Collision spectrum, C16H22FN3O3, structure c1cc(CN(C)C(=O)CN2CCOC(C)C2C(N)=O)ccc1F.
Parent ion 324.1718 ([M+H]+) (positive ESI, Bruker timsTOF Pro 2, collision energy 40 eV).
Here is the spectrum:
99.068 46 C5H9NO+
100.076 286 C5H10NO+
109.046 77 C7H6F+
112.076 999 C6H10NO+
157.098 22 C7H13N2O2+
